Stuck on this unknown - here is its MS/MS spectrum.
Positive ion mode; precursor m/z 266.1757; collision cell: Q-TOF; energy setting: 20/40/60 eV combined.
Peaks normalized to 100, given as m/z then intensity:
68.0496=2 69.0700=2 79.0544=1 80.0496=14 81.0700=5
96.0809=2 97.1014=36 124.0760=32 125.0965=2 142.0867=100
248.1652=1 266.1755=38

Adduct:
[M+H]+
Formula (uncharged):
C15H23NO3
2D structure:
O=C(O)C1CC2CCC1N2C(=O)C1CCCCCC1
